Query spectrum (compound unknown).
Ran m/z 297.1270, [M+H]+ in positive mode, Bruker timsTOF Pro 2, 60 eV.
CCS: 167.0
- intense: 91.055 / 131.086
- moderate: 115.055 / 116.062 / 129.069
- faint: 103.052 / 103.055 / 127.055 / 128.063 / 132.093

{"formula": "C14H20N2O3S", "smiles": "CC(NS(C)(=O)=O)C(=O)NC1c2ccccc2CC1C"}
